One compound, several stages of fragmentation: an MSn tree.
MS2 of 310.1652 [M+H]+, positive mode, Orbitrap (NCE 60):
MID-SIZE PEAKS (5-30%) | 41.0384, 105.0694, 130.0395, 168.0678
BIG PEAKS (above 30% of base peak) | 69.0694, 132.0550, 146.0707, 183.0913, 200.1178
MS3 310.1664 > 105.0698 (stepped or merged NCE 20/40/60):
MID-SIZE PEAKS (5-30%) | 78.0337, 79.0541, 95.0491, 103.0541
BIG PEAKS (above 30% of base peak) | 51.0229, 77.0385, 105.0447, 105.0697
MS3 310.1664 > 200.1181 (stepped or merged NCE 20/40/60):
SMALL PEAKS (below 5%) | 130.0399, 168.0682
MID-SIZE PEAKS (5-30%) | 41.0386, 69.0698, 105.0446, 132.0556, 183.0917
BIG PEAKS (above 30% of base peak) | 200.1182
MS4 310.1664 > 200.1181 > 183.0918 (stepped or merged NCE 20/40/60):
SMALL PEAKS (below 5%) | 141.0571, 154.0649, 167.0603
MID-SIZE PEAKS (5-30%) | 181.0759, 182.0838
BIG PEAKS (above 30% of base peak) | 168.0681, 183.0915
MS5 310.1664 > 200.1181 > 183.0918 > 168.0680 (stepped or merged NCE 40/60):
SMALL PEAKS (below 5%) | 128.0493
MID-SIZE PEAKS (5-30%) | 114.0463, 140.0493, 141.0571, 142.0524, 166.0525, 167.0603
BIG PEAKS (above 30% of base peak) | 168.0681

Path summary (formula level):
C17H20N5O+ -(C5H6N2O)-> C12H14N3+ -(H3N)-> C12H11N2+ -(CH3)-> C11H8N2+
{"formula": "C17H19N5O", "smiles": "Cc1ccc(OCC2CCN(c3ncccc3C#N)CC2)nn1"}
